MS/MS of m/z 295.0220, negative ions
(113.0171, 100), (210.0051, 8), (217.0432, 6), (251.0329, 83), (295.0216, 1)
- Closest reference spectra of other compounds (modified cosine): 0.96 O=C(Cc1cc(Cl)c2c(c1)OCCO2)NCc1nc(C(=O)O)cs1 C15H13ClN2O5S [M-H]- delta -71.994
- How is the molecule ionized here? [M-H]-
- Which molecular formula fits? C12H12N2O3S2
- Elucidated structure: O=C(NCc1nc(C(=O)O)cs1)C(C)c1cccs1
- Instrument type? Bruker timsTOF Pro 2
- Collision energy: 20 eV
- CCS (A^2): 167.6
